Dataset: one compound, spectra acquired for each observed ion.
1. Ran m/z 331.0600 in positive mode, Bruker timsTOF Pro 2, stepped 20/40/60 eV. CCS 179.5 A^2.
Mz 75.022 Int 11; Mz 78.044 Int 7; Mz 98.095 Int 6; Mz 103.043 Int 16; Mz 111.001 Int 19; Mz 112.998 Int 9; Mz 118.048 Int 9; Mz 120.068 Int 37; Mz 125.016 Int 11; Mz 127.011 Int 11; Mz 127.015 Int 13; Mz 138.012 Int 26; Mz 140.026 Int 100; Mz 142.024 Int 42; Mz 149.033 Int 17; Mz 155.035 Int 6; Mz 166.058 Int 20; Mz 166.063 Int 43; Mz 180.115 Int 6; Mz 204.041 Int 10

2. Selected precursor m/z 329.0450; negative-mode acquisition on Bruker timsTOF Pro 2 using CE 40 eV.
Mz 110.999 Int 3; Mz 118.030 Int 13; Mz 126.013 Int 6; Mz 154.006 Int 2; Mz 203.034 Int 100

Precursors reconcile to 330.0527 from 331.0600 as [M+H]+, 330.0523 from 329.0450 as [M-H]-.
- From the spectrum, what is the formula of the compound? C15H11ClN4O3
- Fragmentation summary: from the [M+H]+ precursor, 140.026 C7H7ClN+; 138.012 C7H5ClN+; 125.016 C7H6Cl+; 111.001 C6H4Cl+; 103.043 C7H5N+
- Putative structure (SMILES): O=[N+]([O-])c1cccc(-c2noc(CNc3ccc(Cl)cc3)n2)c1
